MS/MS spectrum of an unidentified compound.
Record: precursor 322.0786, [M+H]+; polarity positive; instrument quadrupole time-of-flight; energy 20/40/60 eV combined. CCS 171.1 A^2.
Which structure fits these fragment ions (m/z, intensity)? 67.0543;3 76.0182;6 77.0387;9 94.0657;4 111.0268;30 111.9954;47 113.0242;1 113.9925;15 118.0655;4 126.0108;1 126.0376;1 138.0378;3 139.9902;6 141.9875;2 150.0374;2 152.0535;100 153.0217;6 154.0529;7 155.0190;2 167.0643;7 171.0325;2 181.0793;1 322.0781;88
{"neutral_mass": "321.0703", "precursor_ion": "C15H17ClN3OS+", "fragments": "152.0535 C8H10NS+; 111.9954 C5H3ClN+; 111.0268 C6H7S+", "formula": "C15H16ClN3OS", "groups": "amide; pyridine; thiazole; aryl chloride", "smiles": "Cc1nc2c(s1)C(N(C)C(=O)c1ncccc1Cl)CCC2"}
